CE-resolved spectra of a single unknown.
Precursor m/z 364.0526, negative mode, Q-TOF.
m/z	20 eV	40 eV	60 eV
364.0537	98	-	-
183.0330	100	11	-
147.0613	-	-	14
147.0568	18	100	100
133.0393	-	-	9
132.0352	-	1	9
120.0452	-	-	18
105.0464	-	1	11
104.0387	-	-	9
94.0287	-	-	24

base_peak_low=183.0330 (C8H8ClN2O-); base_peak_high=147.0568 (C8H7N2O-)
adduct: [M-H]-
formula: C16H16ClN3O3S
smiles: CC(=O)Nc1ccc(NC(=O)C(=O)NC(C)c2cccs2)cc1Cl
